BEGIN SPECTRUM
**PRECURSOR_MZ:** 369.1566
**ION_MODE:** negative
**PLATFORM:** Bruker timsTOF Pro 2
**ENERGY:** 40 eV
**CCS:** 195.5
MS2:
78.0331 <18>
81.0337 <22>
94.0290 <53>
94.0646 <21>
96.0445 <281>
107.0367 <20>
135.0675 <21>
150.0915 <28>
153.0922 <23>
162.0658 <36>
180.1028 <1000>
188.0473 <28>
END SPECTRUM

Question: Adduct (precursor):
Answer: [M-H]-
Question: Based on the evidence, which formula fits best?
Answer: C19H22N4O4
Question: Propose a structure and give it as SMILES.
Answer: Cn1nc(-c2ccco2)cc1NC(=O)N(Cc1ccco1)CC1CCCO1
